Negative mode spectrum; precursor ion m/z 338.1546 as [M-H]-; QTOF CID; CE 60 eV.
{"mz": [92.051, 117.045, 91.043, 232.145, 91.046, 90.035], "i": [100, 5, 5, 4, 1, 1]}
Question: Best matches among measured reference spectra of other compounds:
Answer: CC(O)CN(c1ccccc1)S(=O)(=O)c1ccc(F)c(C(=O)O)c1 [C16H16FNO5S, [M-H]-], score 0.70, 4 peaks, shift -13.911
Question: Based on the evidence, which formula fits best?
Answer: C16H25N3O3S
Question: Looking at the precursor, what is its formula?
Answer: C16H24N3O3S-
Question: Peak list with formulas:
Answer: 117.045 C7H5N2-, 92.051 C6H6N-, 91.043 C6H5N-
Question: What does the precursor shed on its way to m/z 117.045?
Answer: C9H19NO3S
Question: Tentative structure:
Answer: C(=O)(NCC1CCCNC1)c1ccccc1NS(=O)(=O)CCC
Question: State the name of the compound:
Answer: N-[(piperidin-3-yl)methyl]-2-(propane-1-sulfonamido)benzamide
